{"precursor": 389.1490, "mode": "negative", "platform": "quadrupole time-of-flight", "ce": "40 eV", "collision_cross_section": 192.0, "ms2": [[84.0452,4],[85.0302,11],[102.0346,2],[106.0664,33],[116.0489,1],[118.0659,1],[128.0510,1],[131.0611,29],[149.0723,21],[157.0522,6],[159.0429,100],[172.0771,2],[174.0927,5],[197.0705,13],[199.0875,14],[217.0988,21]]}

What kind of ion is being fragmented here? [M-H]-
Elemental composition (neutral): C21H21F3N2O2
Annotated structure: CN(C(=O)C1CC1)c1ccccc1C(=O)NCCc1ccc(C(F)(F)F)cc1
